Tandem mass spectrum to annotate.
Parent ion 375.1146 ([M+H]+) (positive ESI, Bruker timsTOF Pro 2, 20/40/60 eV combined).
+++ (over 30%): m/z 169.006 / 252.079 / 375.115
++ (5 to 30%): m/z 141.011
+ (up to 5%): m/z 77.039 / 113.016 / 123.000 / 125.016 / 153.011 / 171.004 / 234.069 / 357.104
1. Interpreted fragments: 252.079 C13H15ClNO2+; 169.006 C8H6ClO2+; 141.011 C7H6ClO+
2. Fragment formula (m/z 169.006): C8H6ClO2+
3. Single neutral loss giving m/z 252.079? C3H9NO2S
4. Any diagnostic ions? 125.016 = chlorobenzyl; 77.039 = phenyl
5. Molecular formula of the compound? C16H23ClN2O4S
6. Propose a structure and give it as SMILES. CCCS(=O)(=O)NC1CCN(Cc2cc(C(=O)O)ccc2Cl)CC1
